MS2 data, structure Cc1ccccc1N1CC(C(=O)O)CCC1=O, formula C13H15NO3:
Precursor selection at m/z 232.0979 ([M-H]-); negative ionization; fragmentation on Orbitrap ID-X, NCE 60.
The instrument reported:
[106.066 1.00 = C7H8N- / 146.060 0.20 = C9H8NO- / 132.045 0.14 = C8H6NO- / 69.034 0.10 = C4H5O- / 81.034 0.10 = C5H5O- / 44.998 0.09 = CHO2- / 41.003 0.07 = C2HO- / 41.998 0.04 = CNO- / 188.108 0.04 = C12H14NO-]
